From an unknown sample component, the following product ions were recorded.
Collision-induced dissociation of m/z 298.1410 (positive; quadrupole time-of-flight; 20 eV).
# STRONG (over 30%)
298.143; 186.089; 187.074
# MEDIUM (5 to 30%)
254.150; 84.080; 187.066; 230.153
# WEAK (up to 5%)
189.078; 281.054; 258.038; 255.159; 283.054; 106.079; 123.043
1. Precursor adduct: [M+Na]+
2. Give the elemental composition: C16H21NO3
3. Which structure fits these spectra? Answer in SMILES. CC(Cc1ccccc1)C(=O)NC(C)(C(=O)O)C1CC1
